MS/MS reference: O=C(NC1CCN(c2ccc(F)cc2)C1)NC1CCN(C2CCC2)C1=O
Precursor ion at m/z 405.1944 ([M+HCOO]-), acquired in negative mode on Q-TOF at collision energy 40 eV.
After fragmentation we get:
strong (>30%): 359.1867 [C19H24FN4O2-]
medium (5-30%): 153.1044 222.1058 [C11H13FN3O-] 134.0381 110.0405 [C6H5FN-] 180.0873 124.0535 205.0832
Ion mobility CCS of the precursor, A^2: 205.0
